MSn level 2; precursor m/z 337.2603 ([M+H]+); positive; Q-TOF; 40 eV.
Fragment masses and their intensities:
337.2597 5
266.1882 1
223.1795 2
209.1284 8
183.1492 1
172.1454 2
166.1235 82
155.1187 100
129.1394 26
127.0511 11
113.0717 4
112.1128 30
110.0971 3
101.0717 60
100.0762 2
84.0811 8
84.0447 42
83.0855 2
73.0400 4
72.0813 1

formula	C18H32N4O2
smiles	O=C(NCCCN1CCCC1)NC1CC(=O)N(C2CCCCC2)C1
